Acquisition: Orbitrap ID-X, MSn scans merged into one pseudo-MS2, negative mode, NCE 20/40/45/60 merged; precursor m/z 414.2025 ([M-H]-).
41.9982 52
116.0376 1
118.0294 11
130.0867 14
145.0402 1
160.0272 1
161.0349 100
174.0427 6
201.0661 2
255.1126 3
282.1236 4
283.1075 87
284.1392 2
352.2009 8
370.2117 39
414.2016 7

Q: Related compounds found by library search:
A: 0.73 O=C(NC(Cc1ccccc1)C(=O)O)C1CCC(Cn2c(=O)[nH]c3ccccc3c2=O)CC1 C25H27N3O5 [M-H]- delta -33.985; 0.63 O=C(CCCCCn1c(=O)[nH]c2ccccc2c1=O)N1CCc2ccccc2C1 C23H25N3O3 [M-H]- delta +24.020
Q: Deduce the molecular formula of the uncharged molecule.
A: C22H29N3O5
Q: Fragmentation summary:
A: 370.2117 C21H28N3O3-; 352.2009 C21H26N3O2-; 283.1075 C16H15N2O3-; 282.1236 C16H16N3O2-; 174.0427 C9H6N2O2-; 161.0349 C8H5N2O2-; 130.0867 C6H12NO2-; 41.9982 CNO-
Q: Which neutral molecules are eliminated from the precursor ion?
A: CO2 (carbon dioxide) to 370.2117
Q: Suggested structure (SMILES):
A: CC(C)CC(NC(=O)C1CCC(Cn2c(=O)[nH]c3ccccc3c2=O)CC1)C(=O)O
